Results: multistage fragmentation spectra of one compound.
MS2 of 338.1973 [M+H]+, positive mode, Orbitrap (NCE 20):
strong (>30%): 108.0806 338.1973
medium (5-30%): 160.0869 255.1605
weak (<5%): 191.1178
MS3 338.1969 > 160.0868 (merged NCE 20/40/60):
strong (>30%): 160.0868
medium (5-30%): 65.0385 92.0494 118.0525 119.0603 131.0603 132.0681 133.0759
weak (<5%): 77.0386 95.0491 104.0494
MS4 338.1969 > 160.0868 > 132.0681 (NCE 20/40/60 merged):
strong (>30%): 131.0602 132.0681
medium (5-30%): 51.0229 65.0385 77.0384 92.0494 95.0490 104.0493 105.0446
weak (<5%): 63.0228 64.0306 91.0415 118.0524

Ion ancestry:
C19H24N5O+ -(C10H14N2O)-> C9H10N3+ -(CH2N)-> C8H8N2+
{"formula": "C19H23N5O", "smiles": "c12ccccc1n(C)c(N1CC3CN(Cc4cc(C)on4)CC3C1)n2"}
